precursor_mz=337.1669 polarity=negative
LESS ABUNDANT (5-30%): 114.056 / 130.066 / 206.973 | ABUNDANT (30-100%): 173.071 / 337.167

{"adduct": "[M-H]-", "candidate_formulas": "C19H22N4O2 (-0.3 ppm), C10H24FN8O2P (-0.6 ppm), C16H26ClF3N2 (+1.5 ppm), C16H23FN4O3 (-3.7 ppm), C16H28F2O3S (+4.3 ppm); 19 CHNOPSFCl formulas within 5 ppm", "formula": "C19H22N4O2", "smiles": "Cc1ccc2[nH]c(C(=O)NC3CCCc4c3cnn4CCO)cc2c1", "instrument": "Orbitrap ID-X", "collision_energy": "30% (normalized)"}
